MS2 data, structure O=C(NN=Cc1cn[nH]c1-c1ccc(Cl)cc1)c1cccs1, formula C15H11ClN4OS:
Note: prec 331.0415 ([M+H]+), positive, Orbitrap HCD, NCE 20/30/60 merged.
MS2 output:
Dominant: 110.9896 [C5H3OS+] 141.0571 204.0321 [C10H7ClN3+] 331.0411 [C15H12ClN4OS+]. Intermediate: 149.0151 176.0261 179.0369 [C9H8ClN2+] 247.0380 [C11H8ClN4O+].
